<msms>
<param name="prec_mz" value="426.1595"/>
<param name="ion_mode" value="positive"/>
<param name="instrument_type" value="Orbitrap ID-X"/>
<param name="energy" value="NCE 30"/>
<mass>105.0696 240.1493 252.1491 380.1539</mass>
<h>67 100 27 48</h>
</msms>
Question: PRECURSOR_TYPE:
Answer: [M+H]+
Question: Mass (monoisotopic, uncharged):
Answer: 425.1522
Question: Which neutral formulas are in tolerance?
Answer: C21H23N5O3S (+0.1 ppm), C12H27Cl2F2N7O3 (+0.4 ppm), C15H29Cl2N7OS (-2.1 ppm), C14H26F3NO10 (+3.2 ppm), C11H30ClFN7O3PS (-4.4 ppm); 82 CHNOPSFCl formulas within 5 ppm
Question: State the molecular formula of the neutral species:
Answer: C21H23N5O3S
Question: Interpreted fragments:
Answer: 380.1539 C20H22N5OS+; 240.1493 C15H18N3+; 105.0696 C8H9+
Question: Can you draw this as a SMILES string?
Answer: O=C(c1cncs1)N1CCC(Cc2cn(CCc3ccccc3)nn2)(C(=O)O)CC1
